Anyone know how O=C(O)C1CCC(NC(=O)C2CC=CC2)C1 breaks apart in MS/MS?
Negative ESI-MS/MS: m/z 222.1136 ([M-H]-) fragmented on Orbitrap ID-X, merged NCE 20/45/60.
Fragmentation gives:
INTENSE (> 30 %): 222.1130 [C12H16NO3-] | MODERATE (5–30 %): 128.0713 [C6H10NO2-] | FAINT (≤ 5 %): 41.9982 [CNO-]
